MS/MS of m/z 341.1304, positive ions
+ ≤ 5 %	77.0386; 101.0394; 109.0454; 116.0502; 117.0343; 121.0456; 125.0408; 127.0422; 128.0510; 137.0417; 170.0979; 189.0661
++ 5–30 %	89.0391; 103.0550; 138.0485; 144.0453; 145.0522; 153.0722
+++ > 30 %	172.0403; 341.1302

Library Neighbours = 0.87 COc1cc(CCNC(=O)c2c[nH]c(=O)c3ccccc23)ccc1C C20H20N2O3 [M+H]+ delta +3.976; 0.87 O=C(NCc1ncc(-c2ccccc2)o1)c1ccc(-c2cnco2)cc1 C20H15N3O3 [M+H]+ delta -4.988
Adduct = [M+H]+
Candidate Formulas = C20H21O3P (+0.9 ppm), C19H17FN2O3 (+2.4 ppm), C11H16N8O5 (-3.7 ppm), C13H19F3N2O5 (-4.4 ppm), C19H17F5 (-5.6 ppm); 71 CHNOPSFCl formulas within 10 ppm
Formula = C19H17FN2O3
Diagnostic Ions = 109.0454 = fluorobenzyl, 77.0386 = phenyl
Smiles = COc1cc(CCNC(=O)c2c[nH]c(=O)c3ccccc23)ccc1F
Instrument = Bruker timsTOF Pro 2
Collision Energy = stepped 20/40/60 eV
Ccs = 178.3
